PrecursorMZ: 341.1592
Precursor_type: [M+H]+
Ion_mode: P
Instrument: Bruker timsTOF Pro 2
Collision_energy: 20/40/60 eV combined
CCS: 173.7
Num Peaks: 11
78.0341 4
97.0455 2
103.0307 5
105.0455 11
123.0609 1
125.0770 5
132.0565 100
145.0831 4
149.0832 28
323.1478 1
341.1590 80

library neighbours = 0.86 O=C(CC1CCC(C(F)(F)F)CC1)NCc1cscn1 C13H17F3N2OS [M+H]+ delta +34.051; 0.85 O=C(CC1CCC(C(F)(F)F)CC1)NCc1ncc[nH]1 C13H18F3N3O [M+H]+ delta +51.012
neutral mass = 340.1511
formula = C16H19F3N4O
fragments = 145.0831 C8H11F2+, 78.0341 C5H4N+
smiles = C1CC(CC(=O)NCc2nc3cccnc3[nH]2)CCC1C(F)(F)F
name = N-({3H-imidazo[4,5-b]pyridin-2-yl}methyl)-2-[4-(trifluoromethyl)cyclohexyl]acetamide
